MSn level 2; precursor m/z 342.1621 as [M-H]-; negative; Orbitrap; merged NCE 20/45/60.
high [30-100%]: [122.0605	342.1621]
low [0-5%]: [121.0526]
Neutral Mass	343.1696
Precursor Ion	C19H21FN3O2-
Fragments	122.0605 C7H8NO-
Formula	C19H22FN3O2
Rdbe	10
Groups	amide, phenol, tertiary amine, aniline nitrogen, benzene ring, piperazine, aryl fluoride
Smiles	Cc1ccc(O)c(NC(=O)CN2CCN(c3ccc(F)cc3)CC2)c1
